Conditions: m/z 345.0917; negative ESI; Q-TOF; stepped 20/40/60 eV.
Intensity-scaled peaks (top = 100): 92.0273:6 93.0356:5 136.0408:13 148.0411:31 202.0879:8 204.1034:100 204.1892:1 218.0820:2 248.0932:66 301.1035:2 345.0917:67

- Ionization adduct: [M-H]-
- Assigned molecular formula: C17H18N2O4S
- Which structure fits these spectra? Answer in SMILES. CC1(C(=O)O)CCN(C(=O)c2cccc(OCc3cscn3)c2)C1
